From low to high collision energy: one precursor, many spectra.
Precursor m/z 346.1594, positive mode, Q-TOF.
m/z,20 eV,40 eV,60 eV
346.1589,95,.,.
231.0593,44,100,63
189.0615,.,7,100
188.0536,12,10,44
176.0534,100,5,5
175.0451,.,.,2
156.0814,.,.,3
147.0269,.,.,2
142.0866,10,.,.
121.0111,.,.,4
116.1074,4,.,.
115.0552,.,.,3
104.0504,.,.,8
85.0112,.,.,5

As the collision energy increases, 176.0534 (C10H10NS+) gives way to 189.0615 (C11H11NS+) as the dominant ion.
Name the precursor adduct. [M+H]+. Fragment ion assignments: 231.0593 C12H11N2OS+; 189.0615 C11H11NS+; 188.0536 C11H10NS+; 176.0534 C10H10NS+; 142.0866 C7H12NO2+. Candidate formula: C18H23N3O2S. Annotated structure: Cc1nc(-c2ccccc2)sc1CNC(=O)N1CCCC(CO)C1.
